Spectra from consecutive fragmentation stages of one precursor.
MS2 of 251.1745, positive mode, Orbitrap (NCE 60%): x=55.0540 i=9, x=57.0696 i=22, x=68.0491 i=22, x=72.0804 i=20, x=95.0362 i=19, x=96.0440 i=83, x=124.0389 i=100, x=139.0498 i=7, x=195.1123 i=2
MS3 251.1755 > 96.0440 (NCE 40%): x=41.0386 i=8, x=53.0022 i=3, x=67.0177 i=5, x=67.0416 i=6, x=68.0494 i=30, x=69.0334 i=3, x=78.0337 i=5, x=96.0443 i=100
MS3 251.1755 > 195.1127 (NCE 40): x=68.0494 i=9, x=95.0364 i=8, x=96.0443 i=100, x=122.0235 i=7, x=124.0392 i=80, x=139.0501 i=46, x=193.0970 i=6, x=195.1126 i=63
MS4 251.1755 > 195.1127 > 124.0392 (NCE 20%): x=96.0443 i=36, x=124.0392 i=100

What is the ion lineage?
C14H23N2O2+ -(C9H17NO)-> C5H6NO+
C14H23N2O2+ -(C4H8)-> C10H15N2O2+ -(C4H9N)-> C6H6NO2+
1. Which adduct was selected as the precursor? [M+H]+
2. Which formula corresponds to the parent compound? C14H22N2O2
3. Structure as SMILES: CC(C)CN(CC(C)C)C(=O)c1cncc(O)c1
